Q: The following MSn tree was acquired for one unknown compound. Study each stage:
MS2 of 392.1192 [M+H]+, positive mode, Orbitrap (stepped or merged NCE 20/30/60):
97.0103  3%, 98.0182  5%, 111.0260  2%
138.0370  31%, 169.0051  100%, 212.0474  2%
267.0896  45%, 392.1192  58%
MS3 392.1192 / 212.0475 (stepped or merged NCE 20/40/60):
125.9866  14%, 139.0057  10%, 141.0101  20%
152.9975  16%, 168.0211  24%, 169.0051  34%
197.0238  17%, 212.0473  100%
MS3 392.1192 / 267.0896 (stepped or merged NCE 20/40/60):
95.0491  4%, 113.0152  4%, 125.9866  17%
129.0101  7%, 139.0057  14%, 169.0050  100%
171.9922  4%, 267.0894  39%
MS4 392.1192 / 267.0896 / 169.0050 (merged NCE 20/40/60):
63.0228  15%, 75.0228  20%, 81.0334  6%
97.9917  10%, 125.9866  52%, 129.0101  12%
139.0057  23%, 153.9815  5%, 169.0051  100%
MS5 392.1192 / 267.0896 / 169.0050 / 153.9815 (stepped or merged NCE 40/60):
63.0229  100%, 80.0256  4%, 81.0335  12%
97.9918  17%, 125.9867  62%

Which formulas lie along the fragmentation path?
C19H23ClN3O2S+, minus C9H12N2S gives C10H11ClNO2+
C19H23ClN3O2S+, minus C6H7NS gives C13H16ClN2O2+, minus C5H10N2 gives C8H6ClO2+, minus CH3 gives C7H3ClO2+
- Which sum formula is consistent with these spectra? C19H22ClN3O2S
- Predicted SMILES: s1cc(C2CC2)nc1CN1CCN(C(=O)c2cc(Cl)ccc2OC)CC1
